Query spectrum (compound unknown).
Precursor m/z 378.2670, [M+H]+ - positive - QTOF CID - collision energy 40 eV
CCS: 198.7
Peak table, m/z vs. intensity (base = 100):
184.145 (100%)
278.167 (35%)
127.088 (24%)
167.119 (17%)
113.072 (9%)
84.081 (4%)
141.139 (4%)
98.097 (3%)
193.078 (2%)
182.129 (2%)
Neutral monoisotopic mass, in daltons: 377.2591
What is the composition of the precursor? C20H33FN5O+
Main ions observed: 278.167 C15H21FN3O+, 184.145 C9H18N3O+, 167.119 C9H15N2O+, 141.139 C8H17N2+, 127.088 C6H11N2O+, 113.072 C5H9N2O+, 84.081 C5H10N+
m/z 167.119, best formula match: C9H15N2O+
Loss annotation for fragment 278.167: C5H12N2
Diagnostic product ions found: 84.081 = tetrahydropyridinium (piperidine type)
Which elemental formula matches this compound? C20H32FN5O
What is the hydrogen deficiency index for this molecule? 7
Substructure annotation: tertiary amine; aniline nitrogen; urea; benzene ring; piperidine; piperazine; aryl fluoride
Best-matching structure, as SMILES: CC(CN1CCN(C)CC1)NC(=O)N1CCC(Nc2ccccc2F)CC1
Title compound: 4-[(2-fluorophenyl)amino]-N-[1-(4-methylpiperazin-1-yl)propan-2-yl]piperidine-1-carboxamide
